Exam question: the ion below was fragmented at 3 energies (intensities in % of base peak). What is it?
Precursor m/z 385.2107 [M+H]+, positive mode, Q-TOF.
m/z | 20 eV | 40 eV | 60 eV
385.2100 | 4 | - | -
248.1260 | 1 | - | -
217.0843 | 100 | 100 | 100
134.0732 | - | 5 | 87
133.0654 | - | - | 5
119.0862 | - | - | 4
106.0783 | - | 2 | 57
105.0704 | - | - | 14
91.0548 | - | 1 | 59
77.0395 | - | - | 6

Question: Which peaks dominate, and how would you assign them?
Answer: 217.0843 C11H12F3O+; 106.0783 C8H10+; 105.0704 C8H9+; 91.0548 C7H7+
Question: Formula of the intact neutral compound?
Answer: C20H27F3N2O2
Question: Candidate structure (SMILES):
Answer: Cc1cc(CN(C)C(=O)C2(N)CC3(CCC3)C2)cc(C)c1OCC(F)(F)F
